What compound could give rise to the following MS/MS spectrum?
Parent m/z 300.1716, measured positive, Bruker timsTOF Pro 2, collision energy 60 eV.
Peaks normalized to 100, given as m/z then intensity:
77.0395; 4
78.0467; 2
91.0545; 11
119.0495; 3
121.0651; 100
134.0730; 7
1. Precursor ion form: [M+H]+
2. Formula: C17H21N3O2
3. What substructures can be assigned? amide; methoxy; benzene ring; pyrazole
4. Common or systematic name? 1-(4-methoxyphenyl)-N-[(1H-pyrazol-3-yl)methyl]cyclopentane-1-carboxamide
5. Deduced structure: COc1ccc(C2(C(=O)NCc3cc[nH]n3)CCCC2)cc1
